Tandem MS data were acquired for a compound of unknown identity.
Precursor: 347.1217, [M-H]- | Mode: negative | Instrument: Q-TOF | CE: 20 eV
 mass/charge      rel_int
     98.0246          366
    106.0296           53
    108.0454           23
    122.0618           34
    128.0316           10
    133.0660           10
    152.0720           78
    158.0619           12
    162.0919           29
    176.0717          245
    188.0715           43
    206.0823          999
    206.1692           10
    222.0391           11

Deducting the [M-H]- adduct from the precursor gives 347.1217 + 1.0073 = 348.1290 Da.
Elemental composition C18H18F2N2O3 (+1.2 ppm, RDBE 10), picked from 84 formulas within 10 ppm.
Main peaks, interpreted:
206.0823 C11H12NO3-, loss of C7H5F2N
188.0715 C11H10NO2-, loss of C7H7F2NO
176.0717 C10H10NO2-, loss of C8H7F2NO
152.0720 C8H10NO2-, loss of C10H7F2NO
106.0296 C6H4NO-, loss of C12H13F2NO2
98.0246 C4H4NO2-, loss of C14H13F2NO
The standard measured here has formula C18H18F2N2O3 and structure C#CC(NC(=O)C1CC(=O)N(c2ccc(F)c(F)c2)C1)C1CCCO1.
